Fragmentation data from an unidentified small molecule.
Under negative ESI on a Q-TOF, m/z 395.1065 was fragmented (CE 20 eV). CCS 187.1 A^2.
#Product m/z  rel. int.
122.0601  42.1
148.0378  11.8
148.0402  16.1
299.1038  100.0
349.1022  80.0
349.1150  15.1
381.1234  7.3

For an [M+HCOO]- ion, the uncharged species has mass 395.1065 - 44.9982 = 350.1083 Da.
Elemental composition C17H16F2N2O4 (+1.4 ppm, RDBE 10), picked from 105 formulas within 10 ppm.
Annotated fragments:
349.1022 C17H15F2N2O4-, loss of formic acid from the adduct (CH2O2)
299.1038 C16H15N2O4-, loss of C2H2F2O2
148.0402 C8H6NO2-, loss of C10H11F2NO4
122.0601 C7H8NO-, loss of C11H9F2NO5
Matched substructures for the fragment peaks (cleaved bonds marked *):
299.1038 *Oc1ccccc1CNC(=O)NCc1ccc2c(c1)OCO2
148.0402 *NCc1ccc2c(c1)OCO2
122.0601 *NCc1ccccc1O*
The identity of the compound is O=C(NCc1ccc2c(c1)OCO2)NCc1ccccc1OC(F)F, formula C17H16F2N2O4.
